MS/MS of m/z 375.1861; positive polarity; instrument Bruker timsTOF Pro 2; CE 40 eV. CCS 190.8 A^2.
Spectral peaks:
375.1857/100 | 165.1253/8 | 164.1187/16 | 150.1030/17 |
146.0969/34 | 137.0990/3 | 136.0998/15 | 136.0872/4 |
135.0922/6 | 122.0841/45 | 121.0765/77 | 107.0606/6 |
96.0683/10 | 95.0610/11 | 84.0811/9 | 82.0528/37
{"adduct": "[M+H]+", "formula": "C19H26N4O2S", "smiles": "CN1CCCc2ccc(S(=O)(=O)N(C)CC3CCc4nccn4C3)cc21"}
